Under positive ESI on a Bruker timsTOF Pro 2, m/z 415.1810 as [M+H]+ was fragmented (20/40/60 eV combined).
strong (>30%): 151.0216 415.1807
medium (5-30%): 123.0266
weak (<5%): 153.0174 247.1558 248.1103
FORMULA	C21H26N4O3S
SMILES	CSc1ccccc1C(=O)N1CCCC(CNC(=O)c2c(C)c(C)n[nH]c2=O)C1
